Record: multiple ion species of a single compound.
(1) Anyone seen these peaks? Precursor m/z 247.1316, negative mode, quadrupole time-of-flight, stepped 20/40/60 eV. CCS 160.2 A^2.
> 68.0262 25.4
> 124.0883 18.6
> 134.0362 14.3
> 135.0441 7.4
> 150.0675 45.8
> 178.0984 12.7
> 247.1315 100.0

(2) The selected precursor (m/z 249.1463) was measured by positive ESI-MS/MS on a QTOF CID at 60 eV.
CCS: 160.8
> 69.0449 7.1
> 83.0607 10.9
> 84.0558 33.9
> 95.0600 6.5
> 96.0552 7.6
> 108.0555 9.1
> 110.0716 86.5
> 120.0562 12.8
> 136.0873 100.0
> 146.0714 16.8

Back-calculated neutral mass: 248.1389 from 247.1316 as [M-H]-, 248.1390 from 249.1463 as [M+H]+.
What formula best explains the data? C11H16N6O. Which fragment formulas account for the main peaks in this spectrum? from the [M+H]+ precursor, 146.0714 C8H8N3+, 136.0873 C7H10N3+, 120.0562 C6H6N3+, 110.0716 C5H8N3+, 84.0558 C3H6N3+. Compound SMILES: CC(C)c1cc(NC(=O)C(C)n2cncn2)[nH]n1.
